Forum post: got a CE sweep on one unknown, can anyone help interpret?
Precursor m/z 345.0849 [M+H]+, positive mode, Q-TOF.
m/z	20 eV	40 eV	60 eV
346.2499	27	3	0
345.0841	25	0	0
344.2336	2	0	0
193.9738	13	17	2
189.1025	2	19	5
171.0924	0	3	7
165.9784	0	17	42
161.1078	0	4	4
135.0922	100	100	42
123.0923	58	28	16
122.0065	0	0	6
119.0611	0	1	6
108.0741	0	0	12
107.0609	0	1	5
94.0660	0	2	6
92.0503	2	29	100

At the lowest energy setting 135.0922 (C8H11N2+) is the base peak; at the highest, 92.0503 (C6H6N+) is.
fragments	193.9738 C8H4NOS2+; 165.9784 C7H4NS2+; 135.0922 C8H11N2+; 123.0923 C7H11N2+; 92.0503 C6H6N+
formula	C16H16N4OS2
smiles	CN(C)c1ncccc1CNC(=O)c1cnc(-c2ccsc2)s1
